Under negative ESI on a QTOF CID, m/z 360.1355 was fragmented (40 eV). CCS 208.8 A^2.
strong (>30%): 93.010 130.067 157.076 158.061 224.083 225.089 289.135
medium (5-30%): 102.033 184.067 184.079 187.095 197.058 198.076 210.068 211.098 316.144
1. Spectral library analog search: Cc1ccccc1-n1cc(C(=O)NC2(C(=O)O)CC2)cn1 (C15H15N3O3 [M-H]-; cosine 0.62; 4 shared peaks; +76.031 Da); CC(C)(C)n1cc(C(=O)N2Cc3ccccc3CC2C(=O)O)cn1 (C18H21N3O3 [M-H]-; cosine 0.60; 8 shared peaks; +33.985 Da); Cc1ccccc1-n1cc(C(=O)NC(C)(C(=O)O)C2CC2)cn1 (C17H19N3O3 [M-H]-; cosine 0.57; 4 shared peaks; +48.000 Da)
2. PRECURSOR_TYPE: [M-H]-
3. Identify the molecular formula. C21H19N3O3
4. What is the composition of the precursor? C21H18N3O3-
5. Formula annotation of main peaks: 316.144 C20H18N3O-, 289.135 C19H17N2O-, 224.083 C13H10N3O-, 210.068 C12H8N3O-, 158.061 C10H8NO-, 157.076 C10H9N2-, 130.067 C9H8N-, 93.010 C4HN2O-
6. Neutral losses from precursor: CO2 (carbon dioxide) to 316.144
7. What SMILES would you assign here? O=C(O)C1Cc2ccccc2CN1C(=O)c1cnn(Cc2ccccc2)c1
